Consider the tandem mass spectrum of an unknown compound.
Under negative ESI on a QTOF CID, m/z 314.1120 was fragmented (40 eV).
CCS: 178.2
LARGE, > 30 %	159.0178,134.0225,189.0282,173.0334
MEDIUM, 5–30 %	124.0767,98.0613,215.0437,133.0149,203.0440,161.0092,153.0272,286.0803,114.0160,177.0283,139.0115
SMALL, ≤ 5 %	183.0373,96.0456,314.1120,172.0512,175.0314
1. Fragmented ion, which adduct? [M-H]-
2. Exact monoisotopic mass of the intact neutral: 315.1195
3. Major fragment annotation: 189.0282 C7H4F3N2O-, 173.0334 C7H4F3N2-, 159.0178 C6H2F3N2-, 134.0225 C5H3F3N-, 124.0767 C7H10NO-
4. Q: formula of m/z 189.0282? C7H4F3N2O-
5. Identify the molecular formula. C14H16F3N3O2
6. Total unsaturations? 7
7. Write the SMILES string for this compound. O=C(NC1CN(C(=O)c2c[nH]c(C(F)(F)F)c2)C1)C1CCC1
8. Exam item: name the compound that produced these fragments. N-{1-[5-(trifluoromethyl)-1H-pyrrole-3-carbonyl]azetidin-3-yl}cyclobutanecarboxamide
